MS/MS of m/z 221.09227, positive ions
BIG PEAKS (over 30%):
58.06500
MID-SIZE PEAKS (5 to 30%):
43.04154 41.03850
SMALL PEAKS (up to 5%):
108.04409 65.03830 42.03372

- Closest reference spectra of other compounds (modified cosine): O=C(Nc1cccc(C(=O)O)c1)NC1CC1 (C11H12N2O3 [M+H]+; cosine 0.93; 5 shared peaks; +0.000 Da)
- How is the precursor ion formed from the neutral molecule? [M+H]+
- Exact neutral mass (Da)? 220.0848
- Possible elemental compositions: C11H12N2O3 (+0.9 ppm), C9H14F2N2S (+1.9 ppm), C8H13FN2O4 (-4.3 ppm), C6H13ClN6O (+4.8 ppm)
- Best-fit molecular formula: C11H12N2O3
- Proposed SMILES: O=C(Nc1ccc(C(=O)O)cc1)NC1CC1
- Instrument: Orbitrap ID-X
- Energy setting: stepped or merged NCE 15/20/60
